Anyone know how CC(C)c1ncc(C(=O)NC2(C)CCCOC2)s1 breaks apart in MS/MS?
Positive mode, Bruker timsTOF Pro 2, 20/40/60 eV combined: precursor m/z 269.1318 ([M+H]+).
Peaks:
(86.007; 6); (112.022; 32); (113.030; 41); (128.053; 41); (155.028; 6); (156.035; 5); (171.059; 27); (269.133; 100)
Ion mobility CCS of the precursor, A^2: 168.4
